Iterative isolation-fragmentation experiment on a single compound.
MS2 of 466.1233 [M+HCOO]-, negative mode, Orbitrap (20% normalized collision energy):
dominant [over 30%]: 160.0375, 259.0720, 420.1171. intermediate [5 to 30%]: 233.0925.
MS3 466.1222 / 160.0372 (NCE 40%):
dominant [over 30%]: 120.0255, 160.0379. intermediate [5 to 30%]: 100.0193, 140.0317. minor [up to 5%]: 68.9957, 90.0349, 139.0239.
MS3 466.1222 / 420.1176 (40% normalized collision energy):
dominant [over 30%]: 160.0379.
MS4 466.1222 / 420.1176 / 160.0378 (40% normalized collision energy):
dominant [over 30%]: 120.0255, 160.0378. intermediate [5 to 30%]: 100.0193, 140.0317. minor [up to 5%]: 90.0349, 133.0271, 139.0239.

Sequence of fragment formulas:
C21H19F3N3O6-, minus CH2O2 gives C20H17F3N3O4-, minus C13H12N2O4 gives C7H5F3N-
FORMULA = C20H18F3N3O4
SMILES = O=C(NCC1CC(=O)N(c2ccc3c(c2)OCO3)C1)Nc1cccc(C(F)(F)F)c1
